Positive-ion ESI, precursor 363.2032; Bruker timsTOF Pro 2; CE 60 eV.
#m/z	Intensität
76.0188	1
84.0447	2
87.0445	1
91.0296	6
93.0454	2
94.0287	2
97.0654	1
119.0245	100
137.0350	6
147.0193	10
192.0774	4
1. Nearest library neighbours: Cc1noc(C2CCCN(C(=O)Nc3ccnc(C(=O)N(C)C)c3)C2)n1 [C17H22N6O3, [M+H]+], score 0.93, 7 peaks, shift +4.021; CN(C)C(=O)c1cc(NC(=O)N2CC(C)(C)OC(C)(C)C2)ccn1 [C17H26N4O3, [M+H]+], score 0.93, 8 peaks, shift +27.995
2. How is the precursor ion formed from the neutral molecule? [M+H]+
3. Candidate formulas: C18H26N4O4 (+1.4 ppm), C13H27ClN8O2 (+3.8 ppm), C20H33Cl2F (+4.4 ppm), C9H25F3N10S (+6.3 ppm), C18H31FO4S (+8.9 ppm); 41 CHNOPSFCl formulas within 10 ppm
4. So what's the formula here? C18H26N4O4
5. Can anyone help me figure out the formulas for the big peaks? 192.0774 C9H10N3O2+; 147.0193 C7H3N2O2+; 119.0245 C6H3N2O+; 91.0296 C5H3N2+
6. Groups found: amide; urea; pyridine; morpholine
7. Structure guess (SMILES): CC1CN(C(=O)Nc2ccnc(C(=O)N(C)C)c2)CC2(CCOCC2)O1
